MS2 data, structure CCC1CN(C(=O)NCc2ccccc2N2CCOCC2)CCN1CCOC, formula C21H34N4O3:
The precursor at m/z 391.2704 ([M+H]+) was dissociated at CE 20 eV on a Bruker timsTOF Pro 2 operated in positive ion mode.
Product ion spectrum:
164.107 (3, C10H14NO+), 173.166 (27, C9H21N2O+), 176.108 (12, C11H14NO+), 219.114 (100, C12H15N2O2+), 391.272 (33, C21H35N4O3+)
